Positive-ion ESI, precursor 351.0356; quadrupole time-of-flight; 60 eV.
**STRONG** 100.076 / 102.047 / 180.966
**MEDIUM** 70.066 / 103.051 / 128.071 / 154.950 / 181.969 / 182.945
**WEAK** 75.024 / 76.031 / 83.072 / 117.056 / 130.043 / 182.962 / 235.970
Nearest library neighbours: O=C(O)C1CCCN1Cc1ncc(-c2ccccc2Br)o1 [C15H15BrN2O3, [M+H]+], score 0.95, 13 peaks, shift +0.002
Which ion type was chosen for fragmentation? [M+H]+
From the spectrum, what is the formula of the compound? C15H15BrN2O3
What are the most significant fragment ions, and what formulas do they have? 154.950 C6H4Br+; 128.071 C6H10NO2+; 100.076 C5H10NO+; 76.031 C6H4+; 70.066 C4H8N+
What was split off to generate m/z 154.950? C9H12N2O3
Anyone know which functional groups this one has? carboxylic acid; tertiary amine; benzene ring; pyrrolidine; aryl bromide
What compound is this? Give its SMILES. c1(-c2cccc(Br)c2)cnc(CN2CCCC2C(=O)O)o1
